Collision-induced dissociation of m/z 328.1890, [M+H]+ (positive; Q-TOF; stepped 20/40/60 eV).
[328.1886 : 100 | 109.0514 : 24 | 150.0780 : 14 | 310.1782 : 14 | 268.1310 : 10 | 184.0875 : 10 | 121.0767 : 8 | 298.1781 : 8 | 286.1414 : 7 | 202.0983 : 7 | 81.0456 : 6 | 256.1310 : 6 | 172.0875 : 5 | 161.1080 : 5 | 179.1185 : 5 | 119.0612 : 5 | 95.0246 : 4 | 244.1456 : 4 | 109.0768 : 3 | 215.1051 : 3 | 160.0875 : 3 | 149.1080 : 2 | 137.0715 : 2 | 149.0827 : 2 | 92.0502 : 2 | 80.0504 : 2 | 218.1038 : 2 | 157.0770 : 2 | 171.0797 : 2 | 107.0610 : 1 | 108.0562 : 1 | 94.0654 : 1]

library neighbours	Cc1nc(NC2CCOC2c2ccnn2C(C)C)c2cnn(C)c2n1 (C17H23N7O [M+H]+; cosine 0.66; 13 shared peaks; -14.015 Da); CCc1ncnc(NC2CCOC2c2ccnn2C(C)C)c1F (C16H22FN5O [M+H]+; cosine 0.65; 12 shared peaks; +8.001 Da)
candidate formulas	C14H30ClNO5 (+1.4 ppm), C16H21N7O (+3.0 ppm), C13H27F2N3O2S (+7.7 ppm), C17H26FNO4 (-8.8 ppm), C18H30ClNS (+9.1 ppm); 30 CHNOPSFCl formulas within 10 ppm
formula	C16H21N7O
neutral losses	H2O (water) to 310.1782
smiles	Cc1cc(NC2CCOC2c2ccnn2C(C)C)n2ncnc2n1
